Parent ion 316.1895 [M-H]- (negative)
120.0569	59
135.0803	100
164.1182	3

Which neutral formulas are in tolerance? C15H23N7O (+1.2 ppm), C15H31N3S2 (+2.6 ppm), C17H29F2NS (-6.6 ppm), C12H27N7OS (-9.5 ppm); 16 CHNOPSFCl formulas within 10 ppm
Give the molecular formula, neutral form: C15H23N7O
Annotate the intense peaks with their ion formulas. 120.0569 C6H6N3-
Any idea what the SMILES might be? c1cc(NC(=O)NCc2nncn2CC)cnc1N(CC)CC
MS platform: Bruker timsTOF Pro 2
Collision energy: 40 eV
Collision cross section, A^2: 184.1
